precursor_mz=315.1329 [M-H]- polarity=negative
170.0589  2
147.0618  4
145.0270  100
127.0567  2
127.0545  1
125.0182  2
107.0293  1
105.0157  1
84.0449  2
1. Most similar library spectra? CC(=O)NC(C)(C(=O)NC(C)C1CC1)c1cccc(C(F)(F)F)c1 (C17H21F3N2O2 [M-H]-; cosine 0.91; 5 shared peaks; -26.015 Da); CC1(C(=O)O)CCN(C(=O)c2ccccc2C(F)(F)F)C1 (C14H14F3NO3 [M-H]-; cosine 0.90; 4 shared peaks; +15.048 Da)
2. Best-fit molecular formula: C15H19F3N2O2
3. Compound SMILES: CCCNC(=O)C(C)(NC(C)=O)c1cccc(C(F)(F)F)c1
4. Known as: 2-acetamido-N-propyl-2-[3-(trifluoromethyl)phenyl]propanamide
5. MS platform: Bruker timsTOF Pro 2
6. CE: 60 eV
7. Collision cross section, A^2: 171.4
